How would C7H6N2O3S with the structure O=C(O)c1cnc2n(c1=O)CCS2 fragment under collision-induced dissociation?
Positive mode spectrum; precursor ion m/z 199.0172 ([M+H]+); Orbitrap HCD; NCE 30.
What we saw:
Large [>30%]: 199.017. Medium [5-30%]: 181.007. Small [<5%]: 103.032; 113.017; 116.005.
